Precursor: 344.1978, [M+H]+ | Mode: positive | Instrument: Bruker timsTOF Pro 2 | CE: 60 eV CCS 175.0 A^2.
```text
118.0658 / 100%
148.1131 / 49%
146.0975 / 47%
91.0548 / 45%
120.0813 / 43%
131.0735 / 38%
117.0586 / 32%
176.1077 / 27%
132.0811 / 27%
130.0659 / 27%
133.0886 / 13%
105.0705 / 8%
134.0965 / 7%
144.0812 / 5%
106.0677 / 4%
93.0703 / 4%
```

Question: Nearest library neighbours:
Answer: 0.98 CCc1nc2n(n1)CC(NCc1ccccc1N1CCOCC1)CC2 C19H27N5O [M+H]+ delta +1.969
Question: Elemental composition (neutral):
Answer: C19H25N3O3
Question: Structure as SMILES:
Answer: Cc1noc(C)c1CC(=O)N(C)Cc1ccccc1N1CCOCC1
